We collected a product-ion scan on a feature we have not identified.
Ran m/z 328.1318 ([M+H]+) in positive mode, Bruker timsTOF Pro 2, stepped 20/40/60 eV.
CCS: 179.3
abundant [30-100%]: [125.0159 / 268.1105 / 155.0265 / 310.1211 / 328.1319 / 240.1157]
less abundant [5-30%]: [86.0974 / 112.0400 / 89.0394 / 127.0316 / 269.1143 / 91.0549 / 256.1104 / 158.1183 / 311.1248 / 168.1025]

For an [M+H]+ ion, the uncharged species has mass 328.1318 - 1.0073 = 327.1245 Da.
Elemental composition C16H22ClNO4 (+2.4 ppm, RDBE 6), picked from 50 formulas within 10 ppm.
Which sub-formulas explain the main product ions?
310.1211 C16H21ClNO3+, loss of water (H2O)
268.1105 C14H19ClNO2+, loss of acetic acid (C2H4O2)
240.1157 C13H19ClNO+, loss of C3H4O3
155.0265 C8H8ClO+, loss of C8H15NO3
125.0159 C7H6Cl+, loss of C9H17NO4; chlorobenzyl
Q: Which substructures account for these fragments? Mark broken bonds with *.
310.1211 *C(=O)CCN(CC(C)C)C(=O)COc1cccc(Cl)c1C
268.1105 *CN(CC(C)C)C(=O)COc1cccc(Cl)c1C
155.0265 *COc1cccc(Cl)c1C
125.0159 *c1cccc(Cl)c1C
Structure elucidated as Cc1c(Cl)cccc1OCC(=O)N(CCC(=O)O)CC(C)C; its formula is C16H22ClNO4.
